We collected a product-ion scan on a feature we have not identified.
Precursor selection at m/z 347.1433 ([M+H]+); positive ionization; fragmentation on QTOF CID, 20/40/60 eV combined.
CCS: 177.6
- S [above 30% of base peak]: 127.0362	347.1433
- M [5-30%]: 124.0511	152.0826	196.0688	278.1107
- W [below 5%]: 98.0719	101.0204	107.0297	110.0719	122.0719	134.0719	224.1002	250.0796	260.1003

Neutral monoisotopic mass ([M+H]+): 347.1433 - 1.0073 = 346.1360 Da
Entry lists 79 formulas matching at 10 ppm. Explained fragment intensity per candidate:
C11H22N8OS2 +0.6 ppm, 98%
C13H17F3N6O2 -1.4 ppm, 100%
C16H16F2N6O +1.9 ppm, 100%
C10H18N8O6 +3.2 ppm, 98%
Candidates C16H16F2N6O and C13H17F3N6O2 explain the spectrum equally; C16H16F2N6O is correct (+1.9 ppm, RDBE 11).
Annotated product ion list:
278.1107 C14H14F2N3O+, loss of C2H3N3
224.1002 C11H12F2N3+, loss of C5H5N3O
152.0826 C7H10N3O+, loss of C9H7F2N3
124.0511 C5H6N3O+, loss of C11H11F2N3
107.0297 C7H4F+, loss of C9H13FN6O
The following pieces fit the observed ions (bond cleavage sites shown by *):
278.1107 *CCC(=O)Nc1c(C)cnn1Cc1cc(F)ccc1F
224.1002 *Nc1c(C)cnn1Cc1cc(F)ccc1F
124.0511 *C(=O)CCn1cncn1
The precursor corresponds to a C16H16F2N6O species with structure Cc1cnn(Cc2cc(F)ccc2F)c1NC(=O)CCn1cncn1.
